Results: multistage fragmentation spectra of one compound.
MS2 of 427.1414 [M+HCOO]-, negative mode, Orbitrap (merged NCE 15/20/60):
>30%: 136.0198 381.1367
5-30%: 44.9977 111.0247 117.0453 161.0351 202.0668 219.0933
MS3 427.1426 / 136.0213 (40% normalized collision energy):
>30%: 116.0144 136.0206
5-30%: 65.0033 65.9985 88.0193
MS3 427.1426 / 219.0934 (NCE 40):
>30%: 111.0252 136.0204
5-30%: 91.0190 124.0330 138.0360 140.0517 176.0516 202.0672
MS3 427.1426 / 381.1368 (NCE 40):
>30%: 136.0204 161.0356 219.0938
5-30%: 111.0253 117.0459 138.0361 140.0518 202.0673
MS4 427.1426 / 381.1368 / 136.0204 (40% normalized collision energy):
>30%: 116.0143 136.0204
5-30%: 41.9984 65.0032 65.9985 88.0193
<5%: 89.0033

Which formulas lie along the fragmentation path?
C21H20FN4O5-, minus C14H17N3O4 gives C7H3FNO-
C21H20FN4O5-, minus C9H8N2O4 gives C12H12FN2O-
C21H20FN4O5-, minus CH2O2 gives C20H18FN4O3-, minus C13H15N3O2 gives C7H3FNO-
Which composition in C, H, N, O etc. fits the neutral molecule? C20H19FN4O3. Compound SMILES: O=C(NCC(=O)N1CCC(c2noc3cc(F)ccc23)CC1)c1cccnc1.
